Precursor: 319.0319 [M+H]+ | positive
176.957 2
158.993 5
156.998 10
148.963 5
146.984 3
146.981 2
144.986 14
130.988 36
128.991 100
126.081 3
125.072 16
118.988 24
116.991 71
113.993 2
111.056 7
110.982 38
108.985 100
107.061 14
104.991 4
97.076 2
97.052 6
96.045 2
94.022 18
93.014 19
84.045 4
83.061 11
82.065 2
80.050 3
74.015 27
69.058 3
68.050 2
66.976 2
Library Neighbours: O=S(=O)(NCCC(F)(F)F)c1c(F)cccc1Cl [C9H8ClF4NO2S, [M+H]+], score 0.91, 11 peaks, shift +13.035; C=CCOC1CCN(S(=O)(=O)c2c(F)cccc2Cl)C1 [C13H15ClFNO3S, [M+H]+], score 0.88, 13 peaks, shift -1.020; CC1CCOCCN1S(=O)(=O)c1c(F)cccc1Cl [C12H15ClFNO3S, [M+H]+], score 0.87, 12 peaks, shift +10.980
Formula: C12H12ClFN2O3S
Smiles: Cc1noc(C)c1N(C)S(=O)(=O)c1c(F)cccc1Cl
Instrument: Bruker timsTOF Pro 2
Collision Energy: 60 eV
Ccs: 160.6
